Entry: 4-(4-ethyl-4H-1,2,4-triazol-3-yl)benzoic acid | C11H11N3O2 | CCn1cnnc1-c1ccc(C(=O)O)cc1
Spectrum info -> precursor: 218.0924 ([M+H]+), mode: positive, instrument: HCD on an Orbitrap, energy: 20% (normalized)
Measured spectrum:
(218.0926 1.000);(190.0611 0.105)
